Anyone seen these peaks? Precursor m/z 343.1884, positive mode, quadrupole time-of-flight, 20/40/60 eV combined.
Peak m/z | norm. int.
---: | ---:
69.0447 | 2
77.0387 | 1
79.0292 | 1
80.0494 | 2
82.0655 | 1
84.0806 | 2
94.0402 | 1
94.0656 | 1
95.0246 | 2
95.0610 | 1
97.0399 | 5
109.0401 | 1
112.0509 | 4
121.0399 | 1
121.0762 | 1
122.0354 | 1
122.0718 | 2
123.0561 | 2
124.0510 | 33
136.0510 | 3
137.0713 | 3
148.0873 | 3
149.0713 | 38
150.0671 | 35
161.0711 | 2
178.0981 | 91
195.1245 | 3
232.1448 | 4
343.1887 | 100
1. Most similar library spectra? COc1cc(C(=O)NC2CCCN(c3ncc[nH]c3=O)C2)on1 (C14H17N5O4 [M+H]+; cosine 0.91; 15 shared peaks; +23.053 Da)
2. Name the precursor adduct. [M+H]+
3. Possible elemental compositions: C16H26F4O3 (-2.0 ppm), C17H22N6O2 (+2.0 ppm), C12H28FN4O4P (-6.1 ppm), C17H27FN2O2S (+9.9 ppm); 47 CHNOPSFCl formulas within 10 ppm
4. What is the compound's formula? C17H22N6O2
5. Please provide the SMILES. c1(=O)[nH]ccnc1N1CCCC(NC(=O)c2[nH]nc3c2CCCC3)C1
